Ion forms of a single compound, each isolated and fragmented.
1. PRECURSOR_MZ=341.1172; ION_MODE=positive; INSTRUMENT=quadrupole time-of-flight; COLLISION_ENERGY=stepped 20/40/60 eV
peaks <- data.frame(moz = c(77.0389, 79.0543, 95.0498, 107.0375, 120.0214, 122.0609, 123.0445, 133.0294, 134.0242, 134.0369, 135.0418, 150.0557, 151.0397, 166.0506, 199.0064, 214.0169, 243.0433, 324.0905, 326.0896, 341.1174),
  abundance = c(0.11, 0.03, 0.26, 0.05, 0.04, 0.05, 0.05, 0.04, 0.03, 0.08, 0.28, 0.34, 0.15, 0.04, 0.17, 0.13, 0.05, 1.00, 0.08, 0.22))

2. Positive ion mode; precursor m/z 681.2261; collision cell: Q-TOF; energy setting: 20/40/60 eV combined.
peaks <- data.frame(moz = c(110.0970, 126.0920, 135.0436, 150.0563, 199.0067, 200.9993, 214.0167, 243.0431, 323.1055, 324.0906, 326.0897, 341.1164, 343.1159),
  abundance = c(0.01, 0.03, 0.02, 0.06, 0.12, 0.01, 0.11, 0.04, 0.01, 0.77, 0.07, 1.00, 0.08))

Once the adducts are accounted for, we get 340.1099 from 341.1172 as [M+H]+; 340.1094 from 681.2261 as [2M+H]+.
Write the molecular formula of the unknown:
C15H20N2O5S
Determine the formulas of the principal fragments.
from the [2M+H]+ precursor, 341.1164 C15H21N2O5S+; 324.0906 C15H18NO5S+; 243.0431 C9H11N2O4S+; 214.0167 C8H8NO4S+; 150.0563 C8H8NO2+
SMILES:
COc1ccc(S(=O)(=O)N2CCC3(CCOC3)C2)cc1C(N)=O
